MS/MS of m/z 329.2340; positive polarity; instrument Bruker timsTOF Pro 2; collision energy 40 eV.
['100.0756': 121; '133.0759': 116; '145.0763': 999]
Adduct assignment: [M+H]+. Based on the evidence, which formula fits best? C19H28N4O. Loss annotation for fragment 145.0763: C10H20N2O. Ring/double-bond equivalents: 8. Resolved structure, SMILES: c1nc2cc(C)ccn2c1CN1CCCC(CN2CCOCC2)C1.
